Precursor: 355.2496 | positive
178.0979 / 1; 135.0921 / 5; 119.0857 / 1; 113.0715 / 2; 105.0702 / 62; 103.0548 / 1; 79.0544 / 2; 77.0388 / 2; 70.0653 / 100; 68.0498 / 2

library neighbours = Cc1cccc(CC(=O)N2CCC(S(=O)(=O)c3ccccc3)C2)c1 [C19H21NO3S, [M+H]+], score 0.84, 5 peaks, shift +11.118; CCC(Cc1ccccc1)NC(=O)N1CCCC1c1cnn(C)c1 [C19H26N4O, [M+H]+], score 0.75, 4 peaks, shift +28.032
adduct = [M+H]+
formula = C21H30N4O
fragments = 135.0921 C8H11N2+; 105.0702 C8H9+; 70.0653 C4H8N+
name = N-[3-methyl-1-(2-methylphenyl)butyl]-2-(1-methyl-1H-pyrazol-4-yl)pyrrolidine-1-carboxamide
smiles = Cc1ccccc1C(CC(C)C)NC(=O)N1CCCC1c1cnn(C)c1
instrument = Bruker timsTOF Pro 2
collision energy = 40 eV
ccs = 185.8
